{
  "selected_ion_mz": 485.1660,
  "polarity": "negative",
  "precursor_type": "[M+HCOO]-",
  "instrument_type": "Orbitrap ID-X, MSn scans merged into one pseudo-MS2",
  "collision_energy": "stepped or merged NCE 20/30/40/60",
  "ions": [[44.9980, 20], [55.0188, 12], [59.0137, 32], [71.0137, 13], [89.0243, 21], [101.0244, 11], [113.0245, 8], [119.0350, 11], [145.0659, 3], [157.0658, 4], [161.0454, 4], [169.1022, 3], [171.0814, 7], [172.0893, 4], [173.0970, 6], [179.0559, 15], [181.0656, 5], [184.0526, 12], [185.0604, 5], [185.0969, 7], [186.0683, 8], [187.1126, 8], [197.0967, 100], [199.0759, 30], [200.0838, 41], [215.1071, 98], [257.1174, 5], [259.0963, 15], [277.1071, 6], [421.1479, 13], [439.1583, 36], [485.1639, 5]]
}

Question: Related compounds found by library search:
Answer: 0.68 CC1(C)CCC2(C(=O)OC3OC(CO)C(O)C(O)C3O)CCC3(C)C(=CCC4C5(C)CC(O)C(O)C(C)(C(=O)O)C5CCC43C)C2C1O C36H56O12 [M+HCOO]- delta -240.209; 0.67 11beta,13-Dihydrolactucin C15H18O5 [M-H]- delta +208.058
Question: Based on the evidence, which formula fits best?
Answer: C21H28O10
Question: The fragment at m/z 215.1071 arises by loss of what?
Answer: C8H14O10
Question: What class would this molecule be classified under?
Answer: Organooxygen compounds / Carbohydrates and carbohydrate conjugates
Question: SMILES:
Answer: CC1=C2C(=O)C=C(COC3OC(CO)C(O)C(O)C3O)C2C2OC(=O)C(C)C2C(O)C1
Question: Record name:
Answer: Cichorioside B
Question: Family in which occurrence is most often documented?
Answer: Asteraceae
